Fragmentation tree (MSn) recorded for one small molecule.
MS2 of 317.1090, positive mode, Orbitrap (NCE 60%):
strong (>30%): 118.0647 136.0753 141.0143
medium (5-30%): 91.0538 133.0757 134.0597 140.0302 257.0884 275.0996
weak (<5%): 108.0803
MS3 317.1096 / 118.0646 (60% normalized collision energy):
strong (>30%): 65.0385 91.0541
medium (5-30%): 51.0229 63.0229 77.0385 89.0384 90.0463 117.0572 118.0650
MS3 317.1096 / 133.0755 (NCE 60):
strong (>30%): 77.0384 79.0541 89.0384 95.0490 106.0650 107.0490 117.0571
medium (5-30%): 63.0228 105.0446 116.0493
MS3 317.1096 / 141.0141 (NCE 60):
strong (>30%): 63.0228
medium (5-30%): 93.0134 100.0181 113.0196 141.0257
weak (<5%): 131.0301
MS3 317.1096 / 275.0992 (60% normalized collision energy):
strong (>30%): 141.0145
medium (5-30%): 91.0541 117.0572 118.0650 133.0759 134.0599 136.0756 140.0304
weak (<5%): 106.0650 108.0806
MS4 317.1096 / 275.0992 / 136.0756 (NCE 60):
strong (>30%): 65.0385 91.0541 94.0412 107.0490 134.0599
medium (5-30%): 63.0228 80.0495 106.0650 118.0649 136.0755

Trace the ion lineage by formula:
C17H15F2N2O2+, minus C9H7F2NO2 gives C8H8N+
C17H15F2N2O2+, minus C9H6F2O2 gives C8H9N2+
C17H15F2N2O2+, minus C10H12N2O gives C7H3F2O+
C17H15F2N2O2+, minus C2H2O gives C15H13F2N2O+
{"adduct": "[M+H]+", "formula": "C17H14F2N2O2", "smiles": "CC(=O)N1CCc2ccc(NC(=O)c3c(F)cccc3F)cc21"}
